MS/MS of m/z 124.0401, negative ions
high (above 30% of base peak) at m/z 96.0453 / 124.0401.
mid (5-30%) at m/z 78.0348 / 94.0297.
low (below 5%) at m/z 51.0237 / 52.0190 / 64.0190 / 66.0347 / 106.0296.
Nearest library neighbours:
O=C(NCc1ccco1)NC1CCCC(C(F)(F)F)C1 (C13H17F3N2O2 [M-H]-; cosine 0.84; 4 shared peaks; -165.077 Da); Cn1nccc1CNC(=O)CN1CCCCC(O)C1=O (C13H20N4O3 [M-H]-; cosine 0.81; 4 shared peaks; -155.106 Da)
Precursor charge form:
[M-H]-
exact_mass_neutral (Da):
125.0477
Elemental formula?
C6H7NO2
Peak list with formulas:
96.0453 C5H6NO-; 94.0297 C5H4NO-; 78.0348 C5H4N-
What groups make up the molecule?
alcohol; pyridine
Annotated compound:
6-(hydroxymethyl)pyridin-3-ol
Proposed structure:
OCc1ccc(O)cn1
Producer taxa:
Codonopsis pilosula
Instrument:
Orbitrap ID-X, MSn scans merged into one pseudo-MS2
CE:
stepped or merged NCE 20/40/45/60
